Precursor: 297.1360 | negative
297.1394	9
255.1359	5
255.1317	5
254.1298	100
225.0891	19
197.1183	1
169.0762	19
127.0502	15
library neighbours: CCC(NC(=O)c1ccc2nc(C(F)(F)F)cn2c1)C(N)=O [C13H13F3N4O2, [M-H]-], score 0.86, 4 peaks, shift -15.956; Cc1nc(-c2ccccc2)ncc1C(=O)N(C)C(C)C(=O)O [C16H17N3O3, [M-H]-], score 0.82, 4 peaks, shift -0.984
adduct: [M-H]-
neutral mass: 298.1430
candidate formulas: C16H18N4O2 (+1.0 ppm), C11H19ClN8 (+3.9 ppm), C8H23ClN8S (-7.4 ppm), C9H23N4O5P (+9.0 ppm); 27 CHNOPSFCl formulas within 10 ppm
formula: C16H18N4O2
fragments: 254.1298 C15H16N3O-; 169.0762 C11H9N2-; 127.0502 C5H7N2O2-
smiles: CCN(CC(N)=O)C(=O)c1cnc(-c2ccccc2)nc1C
instrument: Bruker timsTOF Pro 2
collision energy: 20 eV
ccs: 170.3
